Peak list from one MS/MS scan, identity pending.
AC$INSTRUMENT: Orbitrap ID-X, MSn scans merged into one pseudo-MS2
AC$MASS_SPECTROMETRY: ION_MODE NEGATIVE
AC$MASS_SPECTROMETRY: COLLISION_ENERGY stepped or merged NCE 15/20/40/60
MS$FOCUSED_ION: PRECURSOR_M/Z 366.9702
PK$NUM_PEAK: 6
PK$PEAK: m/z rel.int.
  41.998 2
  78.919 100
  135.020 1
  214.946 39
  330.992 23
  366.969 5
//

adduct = [M+Cl]-
fragments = 330.992 C11H12BrN2O5-; 214.946 C6H4BrN2O2-; 78.919 Br-
neutral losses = ClH (hydrogen chloride) to 330.992
formula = C11H13BrN2O5
rdbe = 6
groups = alcohol, pyrimidine
smiles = O=c1[nH]c(=O)n(C2CC(O)C(CO)O2)cc1C=CBr
name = Brivudine
